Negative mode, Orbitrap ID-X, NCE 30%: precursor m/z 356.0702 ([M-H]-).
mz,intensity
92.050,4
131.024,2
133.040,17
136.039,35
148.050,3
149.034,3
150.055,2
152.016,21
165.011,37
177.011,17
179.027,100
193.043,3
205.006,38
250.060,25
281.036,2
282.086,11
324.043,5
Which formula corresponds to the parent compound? C17H15N3O4S. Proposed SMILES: COC(=O)c1ccccc1NC(=O)CSc1[nH]c(=O)cc(C)c1C#N.
